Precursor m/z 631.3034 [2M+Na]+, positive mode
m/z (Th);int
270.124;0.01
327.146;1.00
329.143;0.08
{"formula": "C12H24N4O3S", "instrument": "Bruker timsTOF Pro 2", "collision_energy": "stepped 20/40/60 eV", "ccs": "235.7"}
